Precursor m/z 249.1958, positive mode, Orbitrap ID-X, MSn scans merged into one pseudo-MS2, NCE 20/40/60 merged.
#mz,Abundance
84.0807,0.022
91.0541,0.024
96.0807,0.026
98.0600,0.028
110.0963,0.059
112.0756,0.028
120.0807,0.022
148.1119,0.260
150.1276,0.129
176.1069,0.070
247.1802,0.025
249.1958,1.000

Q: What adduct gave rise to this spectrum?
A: [M+H]+
Q: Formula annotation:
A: C15H24N2O
Q: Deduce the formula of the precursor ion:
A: C15H25N2O+
Q: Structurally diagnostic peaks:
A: 84.0807 = tetrahydropyridinium (piperidine type)
Q: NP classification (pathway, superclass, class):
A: Alkaloids > Lysine alkaloids
Q: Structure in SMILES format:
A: C12C3CCCN1CCCC2C1CCCC(=O)N1C3
Q: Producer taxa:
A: Sophora flavescens, Sophora alopecuroides, among others
